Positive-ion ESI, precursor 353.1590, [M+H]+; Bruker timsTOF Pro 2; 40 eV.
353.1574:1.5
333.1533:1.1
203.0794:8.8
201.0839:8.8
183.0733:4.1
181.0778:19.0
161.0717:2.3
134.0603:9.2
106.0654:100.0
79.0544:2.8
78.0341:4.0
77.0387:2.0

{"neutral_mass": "352.1511", "formula": "C17H19F3N4O", "smiles": "CCc1cccnc1C(=O)N1CCCC(c2ncc(C(F)(F)F)[nH]2)C1"}
